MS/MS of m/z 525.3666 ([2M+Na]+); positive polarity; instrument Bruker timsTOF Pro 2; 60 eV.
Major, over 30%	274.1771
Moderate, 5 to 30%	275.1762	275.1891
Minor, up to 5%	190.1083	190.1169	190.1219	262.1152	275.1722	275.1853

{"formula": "C15H25NO2", "fragments": "274.1771 C15H25NNaO2+", "rdbe": "4", "smiles": "C1CCCC12CCN(C(=O)C(C)(O)C1CC1)CC2", "name": "1-{8-azaspiro[4.5]decan-8-yl}-2-cyclopropyl-2-hydroxypropan-1-one"}
